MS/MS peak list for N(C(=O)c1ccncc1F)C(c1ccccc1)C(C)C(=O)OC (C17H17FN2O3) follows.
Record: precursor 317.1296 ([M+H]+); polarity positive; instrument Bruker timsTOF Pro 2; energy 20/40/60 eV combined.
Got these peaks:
97.032 29 C5H4FN+
98.040 65 C5H5FN+
106.065 30 C7H8N+
121.065 21
141.047 13 C6H6FN2O+
167.026 6
229.078 15 C13H10FN2O+
317.130 100 C17H18FN2O3+
CCS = 179.2
